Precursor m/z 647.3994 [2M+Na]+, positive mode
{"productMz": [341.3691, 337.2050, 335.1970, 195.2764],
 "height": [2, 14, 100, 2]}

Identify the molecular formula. C16H28N2O4
Can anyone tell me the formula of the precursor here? C32H56N4NaO8+
Instrument: Bruker timsTOF Pro 2
CE: 60 eV
CCS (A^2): 235.1
